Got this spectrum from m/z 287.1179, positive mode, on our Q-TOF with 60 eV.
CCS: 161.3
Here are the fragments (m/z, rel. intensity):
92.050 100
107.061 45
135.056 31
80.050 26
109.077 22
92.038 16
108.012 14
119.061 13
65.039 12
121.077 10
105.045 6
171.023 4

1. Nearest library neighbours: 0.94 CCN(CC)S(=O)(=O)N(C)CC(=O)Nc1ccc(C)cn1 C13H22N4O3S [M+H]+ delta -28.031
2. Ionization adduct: [M+H]+
3. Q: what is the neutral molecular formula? C11H18N4O3S
4. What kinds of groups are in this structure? amide; sulfonamide; pyridine
5. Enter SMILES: Cc1ccc(NC(=O)CN(C)S(=O)(=O)N(C)C)nc1
